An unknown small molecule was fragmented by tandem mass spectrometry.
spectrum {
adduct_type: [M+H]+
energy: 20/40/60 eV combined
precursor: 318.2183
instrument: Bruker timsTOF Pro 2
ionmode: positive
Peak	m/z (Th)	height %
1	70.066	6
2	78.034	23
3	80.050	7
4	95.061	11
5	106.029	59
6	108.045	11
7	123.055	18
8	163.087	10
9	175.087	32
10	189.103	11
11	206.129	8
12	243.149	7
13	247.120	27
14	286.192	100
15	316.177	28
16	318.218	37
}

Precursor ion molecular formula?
C18H28N3O2+
Give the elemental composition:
C18H27N3O2
Substructures:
amide, methoxy, tertiary amine, pyridine
Assigned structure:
COC1(CN2CCCN(C(=O)c3ccncc3)CC2)CCCC1
